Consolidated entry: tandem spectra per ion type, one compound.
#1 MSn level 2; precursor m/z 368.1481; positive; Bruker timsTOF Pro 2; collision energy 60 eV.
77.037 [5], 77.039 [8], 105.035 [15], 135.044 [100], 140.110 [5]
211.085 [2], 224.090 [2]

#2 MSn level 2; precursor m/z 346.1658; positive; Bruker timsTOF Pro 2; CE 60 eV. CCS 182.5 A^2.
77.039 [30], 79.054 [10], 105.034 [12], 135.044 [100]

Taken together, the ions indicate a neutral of 345.1589 from 368.1481 as [M+Na]+; 345.1585 from 346.1658 as [M+H]+.
FORMULA: C19H23NO5
FRAGMENTS: from the [M+H]+ precursor, 135.044 C8H7O2+, 105.034 C7H5O+, 79.054 C6H7+, 77.039 C6H5+
SMILES: c1(CN(CC2CC2)C(=O)C2CCC(C(=O)O)C2)ccc2c(c1)OCO2
